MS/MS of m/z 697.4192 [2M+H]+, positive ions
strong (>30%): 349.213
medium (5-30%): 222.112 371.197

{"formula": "C19H28N2O4", "fragments": "349.213 C19H29N2O4+; 222.112 C12H16NO3+", "rdbe": "7", "smiles": "O=C(NC1CC12CCOCC2)C1CC1C(=O)NC1CC12CCOCC2", "instrument": "Bruker timsTOF Pro 2", "collision_energy": "20 eV", "ccs": "255.5"}
